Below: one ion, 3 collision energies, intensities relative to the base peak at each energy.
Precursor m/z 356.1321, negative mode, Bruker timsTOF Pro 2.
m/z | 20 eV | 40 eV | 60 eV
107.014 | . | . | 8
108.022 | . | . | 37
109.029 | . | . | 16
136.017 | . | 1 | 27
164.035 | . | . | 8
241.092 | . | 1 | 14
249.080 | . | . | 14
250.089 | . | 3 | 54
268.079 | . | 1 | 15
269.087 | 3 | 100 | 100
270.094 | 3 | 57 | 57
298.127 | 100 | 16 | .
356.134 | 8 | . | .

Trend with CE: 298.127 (C15H18F2NO3-) dominant early, 269.087 (C13H13F2NO3-) dominant late.
Adduct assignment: [M-H]-
Determine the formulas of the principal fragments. 298.127 C15H18F2NO3-, 270.094 C13H14F2NO3-, 269.087 C13H13F2NO3-, 268.079 C13H12F2NO3-, 250.089 C13H13FNO3-, 249.080 C13H12FNO3-
Provide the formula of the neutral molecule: C17H21F2NO5
Annotation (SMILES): CCOc1cc(C(=O)N2CCCC(F)(F)CC2)ccc1OCC(=O)O
